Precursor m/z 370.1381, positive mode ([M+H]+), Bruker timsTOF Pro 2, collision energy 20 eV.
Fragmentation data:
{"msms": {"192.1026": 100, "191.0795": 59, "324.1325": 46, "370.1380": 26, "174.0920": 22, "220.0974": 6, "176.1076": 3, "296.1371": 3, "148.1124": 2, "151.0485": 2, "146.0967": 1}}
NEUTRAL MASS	369.1300
PRECURSOR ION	C17H19F3N3O3+
FRAGMENTS	324.1325 C16H17F3N3O+; 220.0974 C12H14NO3+; 191.0795 C8H10F3N2+
NEUTRAL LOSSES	CH2O2 (formic acid (or H2O + CO)) to 324.1325
FORMULA	C17H18F3N3O3
RDBE	9
GROUPS	carboxylic acid; amide; benzene ring; pyrazole; trifluoromethyl
SMILES	n1c(C(F)(F)F)c(C)cn1C(C)(C)C(=O)Nc1cccc(CC(=O)O)c1
NAME	2-(3-{2-methyl-2-[4-methyl-3-(trifluoromethyl)-1H-pyrazol-1-yl]propanamido}phenyl)acetic acid
